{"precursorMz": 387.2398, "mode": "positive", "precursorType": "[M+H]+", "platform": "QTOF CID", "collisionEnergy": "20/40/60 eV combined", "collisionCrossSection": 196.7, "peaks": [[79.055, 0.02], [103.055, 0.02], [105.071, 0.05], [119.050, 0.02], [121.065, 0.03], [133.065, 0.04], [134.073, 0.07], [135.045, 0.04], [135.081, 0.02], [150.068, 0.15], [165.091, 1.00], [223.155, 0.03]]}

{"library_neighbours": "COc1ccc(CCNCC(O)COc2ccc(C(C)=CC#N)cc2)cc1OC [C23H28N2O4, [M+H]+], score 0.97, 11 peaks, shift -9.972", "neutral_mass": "386.2318", "formula": "C21H30N4O3", "smiles": "CCn1ccnc(N2CCC(NC(C)c3ccc(OC)c(OC)c3)CC2)c1=O"}
